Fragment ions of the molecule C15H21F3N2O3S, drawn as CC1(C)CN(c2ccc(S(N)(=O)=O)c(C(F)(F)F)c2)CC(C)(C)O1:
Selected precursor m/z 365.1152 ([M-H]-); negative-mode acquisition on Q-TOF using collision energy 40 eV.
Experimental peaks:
Intense (over 30%): 301.153 / 365.115 [C15H20F3N2O3S-]
Moderate (5 to 30%): 77.965 [NO2S-] / 168.069 / 183.093 / 183.987 [C7H3FNO2S-] / 203.994 [C7H4F2NO2S-] / 253.045 / 261.141 / 267.061 [C12H12FN2O2S-] / 286.142 [C15H19F3NO-]
